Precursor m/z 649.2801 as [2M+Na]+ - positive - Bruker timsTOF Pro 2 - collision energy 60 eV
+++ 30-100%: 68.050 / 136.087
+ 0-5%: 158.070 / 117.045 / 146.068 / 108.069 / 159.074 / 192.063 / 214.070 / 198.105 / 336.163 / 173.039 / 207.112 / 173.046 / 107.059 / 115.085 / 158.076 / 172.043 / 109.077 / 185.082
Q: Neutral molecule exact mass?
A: 313.1451
Q: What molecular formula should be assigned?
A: C15H16FN7
Q: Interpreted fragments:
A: 158.070 C7H9N3Na+; 136.087 C7H10N3+; 68.050 C4H6N+
Q: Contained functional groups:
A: tertiary amine; benzene ring; pyrazole; aryl fluoride
Q: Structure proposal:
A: Cc1ccc(F)c(-n2nnnc2CN2CC(n3cccn3)C2)c1
Q: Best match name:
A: 1-(2-fluoro-5-methylphenyl)-5-{[3-(1H-pyrazol-1-yl)azetidin-1-yl]methyl}-1H-1,2,3,4-tetrazole
